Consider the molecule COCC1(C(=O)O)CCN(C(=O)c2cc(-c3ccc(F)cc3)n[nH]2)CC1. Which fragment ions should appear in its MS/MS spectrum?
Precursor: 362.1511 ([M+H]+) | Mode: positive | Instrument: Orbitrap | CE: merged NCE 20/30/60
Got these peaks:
96.0807/20
128.1069/13
134.0400/28
156.1018/12
207.0566/100
284.1195/14
316.1457/23
362.1503/25
